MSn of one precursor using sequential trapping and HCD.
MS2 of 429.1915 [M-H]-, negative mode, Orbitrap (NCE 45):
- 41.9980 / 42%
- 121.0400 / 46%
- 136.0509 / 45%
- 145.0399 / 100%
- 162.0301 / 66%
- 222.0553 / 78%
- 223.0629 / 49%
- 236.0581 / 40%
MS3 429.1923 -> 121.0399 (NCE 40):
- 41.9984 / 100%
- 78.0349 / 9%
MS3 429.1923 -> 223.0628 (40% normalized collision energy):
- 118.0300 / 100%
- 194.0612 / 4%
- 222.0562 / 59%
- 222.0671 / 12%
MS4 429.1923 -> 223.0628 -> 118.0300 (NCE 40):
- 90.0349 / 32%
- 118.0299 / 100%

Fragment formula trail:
C25H25N4O3- -(C19H20N2O2)-> C6H5N2O-
C25H25N4O3- -(C13H18O2)-> C12H7N4O- -(C5H3N3)-> C7H4NO-
1. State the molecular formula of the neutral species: C25H26N4O3
2. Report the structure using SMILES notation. CCCCCOc1ccc(C2Nc3ccccc3C(=O)N2NC(=O)c2ccncc2)cc1
